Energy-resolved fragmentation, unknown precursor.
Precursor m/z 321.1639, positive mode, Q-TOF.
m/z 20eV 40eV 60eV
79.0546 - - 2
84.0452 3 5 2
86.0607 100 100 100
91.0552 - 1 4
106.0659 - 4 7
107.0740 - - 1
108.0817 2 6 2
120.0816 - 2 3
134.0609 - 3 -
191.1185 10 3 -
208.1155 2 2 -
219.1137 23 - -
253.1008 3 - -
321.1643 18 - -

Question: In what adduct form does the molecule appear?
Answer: [M+H]+
Question: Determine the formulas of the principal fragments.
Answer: 219.1137 C12H15N2O2+; 191.1185 C11H15N2O+; 86.0607 C4H8NO+
Question: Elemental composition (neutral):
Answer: C17H24N2O2S
Question: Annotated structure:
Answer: O=C(Nc1cccc(CSC2CCCC2)c1)C1COCCN1
